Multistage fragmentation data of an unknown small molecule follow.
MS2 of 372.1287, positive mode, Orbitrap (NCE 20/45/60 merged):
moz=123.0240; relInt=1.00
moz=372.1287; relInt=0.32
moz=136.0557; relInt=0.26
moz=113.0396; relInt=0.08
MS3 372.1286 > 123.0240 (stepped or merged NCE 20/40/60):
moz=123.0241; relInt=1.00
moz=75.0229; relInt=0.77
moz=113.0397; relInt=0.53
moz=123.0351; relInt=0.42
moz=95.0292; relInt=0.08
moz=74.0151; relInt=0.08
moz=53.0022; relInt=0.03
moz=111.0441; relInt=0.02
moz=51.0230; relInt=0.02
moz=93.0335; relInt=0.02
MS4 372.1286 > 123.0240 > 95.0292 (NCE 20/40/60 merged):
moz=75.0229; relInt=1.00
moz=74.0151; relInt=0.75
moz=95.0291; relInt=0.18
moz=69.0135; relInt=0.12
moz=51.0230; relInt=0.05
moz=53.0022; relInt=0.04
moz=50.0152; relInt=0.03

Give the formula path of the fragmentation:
C18H19FN5OS+ -(C11H15N5S)-> C7H4FO+ -(CO)-> C6H4F+
What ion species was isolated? [M+H]+. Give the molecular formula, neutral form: C18H18FN5OS. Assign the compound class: Benzoic acids and derivatives. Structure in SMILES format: CC(C)Nc1cc(-c2csc(N(C)C(=O)c3ccc(F)cc3)n2)ncn1. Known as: FITM.
